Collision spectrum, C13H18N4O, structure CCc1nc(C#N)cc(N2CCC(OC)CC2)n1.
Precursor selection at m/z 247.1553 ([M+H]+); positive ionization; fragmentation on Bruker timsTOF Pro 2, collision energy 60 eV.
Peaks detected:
# Mass;Abundance;label
78.034;0.04;C5H4N+
79.029;1.00;
92.037;0.06;
105.045;0.12;C6H5N2+
106.040;0.83;C5H4N3+
107.060;0.06;C6H7N2+
118.040;0.04;C6H4N3+
132.057;0.21;C7H6N3+
133.064;0.06;
159.066;0.04;C8H7N4+
161.083;0.51;C8H9N4+
173.082;0.07;C9H9N4+
Ion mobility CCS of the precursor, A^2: 161.6
